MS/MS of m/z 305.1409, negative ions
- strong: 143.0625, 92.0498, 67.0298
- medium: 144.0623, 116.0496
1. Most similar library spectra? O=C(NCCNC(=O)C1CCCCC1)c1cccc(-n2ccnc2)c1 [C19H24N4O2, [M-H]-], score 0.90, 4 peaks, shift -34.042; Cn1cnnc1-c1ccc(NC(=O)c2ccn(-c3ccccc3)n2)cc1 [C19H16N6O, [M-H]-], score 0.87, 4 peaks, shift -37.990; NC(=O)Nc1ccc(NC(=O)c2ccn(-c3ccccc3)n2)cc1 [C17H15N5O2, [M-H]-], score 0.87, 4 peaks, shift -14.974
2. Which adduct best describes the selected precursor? [M-H]-
3. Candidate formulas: C18H18N4O (+0.4 ppm), C11H23N4O4P (+8.1 ppm), C18H23FOS (+9.2 ppm); 28 CHNOPSFCl formulas within 10 ppm
4. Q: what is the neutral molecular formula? C18H18N4O
5. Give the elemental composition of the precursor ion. C18H17N4O-
6. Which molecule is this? N-{1-[4-(1H-imidazol-1-yl)phenyl]ethyl}-6-methylpyridine-3-carboxamide
7. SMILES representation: Cc1ccc(C(=O)NC(C)c2ccc(-n3ccnc3)cc2)cn1
8. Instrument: Bruker timsTOF Pro 2
9. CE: 60 eV
10. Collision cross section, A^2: 183.3
